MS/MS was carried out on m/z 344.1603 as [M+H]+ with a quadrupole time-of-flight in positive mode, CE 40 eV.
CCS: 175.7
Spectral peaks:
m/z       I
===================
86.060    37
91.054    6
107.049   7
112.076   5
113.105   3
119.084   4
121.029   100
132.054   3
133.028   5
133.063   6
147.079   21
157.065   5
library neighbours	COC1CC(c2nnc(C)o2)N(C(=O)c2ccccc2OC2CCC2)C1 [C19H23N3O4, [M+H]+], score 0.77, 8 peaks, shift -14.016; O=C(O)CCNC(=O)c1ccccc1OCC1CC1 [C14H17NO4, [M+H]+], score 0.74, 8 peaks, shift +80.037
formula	C18H21N3O4
smiles	Cc1noc(C2CC(O)CN2C(=O)c2ccccc2OC2CCC2)n1
